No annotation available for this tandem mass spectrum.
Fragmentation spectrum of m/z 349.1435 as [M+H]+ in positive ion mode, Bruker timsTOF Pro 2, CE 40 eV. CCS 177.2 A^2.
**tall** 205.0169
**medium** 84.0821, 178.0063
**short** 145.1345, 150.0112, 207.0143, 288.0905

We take [M+H]+, so the intact neutral weighs 349.1435 - 1.0073 = 348.1362 Da.
Taking C17H21ClN4O2 from the 82 candidates at 10 ppm (+2.6 ppm error, RDBE 9).
Candidate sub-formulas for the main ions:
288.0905 C15H15ClN3O+, loss of C2H7NO
205.0169 C10H6ClN2O+, loss of C7H16N2O
84.0821 C5H10N+, loss of C12H12ClN3O2; tetrahydropyridinium (piperidine type)
Substructure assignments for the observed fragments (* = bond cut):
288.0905 *C1CCCN(C(=O)c2c[nH]nc2-c2ccccc2Cl)C1
205.0169 *C(=O)c1c[nH]nc1-c1ccccc1Cl
84.0821 *C1CCCN(*)C1
The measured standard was 2-({1-[3-(2-chlorophenyl)-1H-pyrazole-4-carbonyl]piperidin-3-yl}amino)ethan-1-ol (C17H21ClN4O2), SMILES O=C(c1c[nH]nc1-c1ccccc1Cl)N1CCCC(NCCO)C1.
